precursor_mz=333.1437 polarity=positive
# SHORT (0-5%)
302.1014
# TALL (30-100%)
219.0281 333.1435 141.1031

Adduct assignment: [M+H]+. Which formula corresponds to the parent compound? C18H21FN2OS. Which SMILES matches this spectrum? CNCC1CCN(C(=O)c2cc(C)c(-c3ccc(F)cc3)s2)C1. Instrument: Bruker timsTOF Pro 2. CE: 20 eV. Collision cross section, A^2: 184.8.
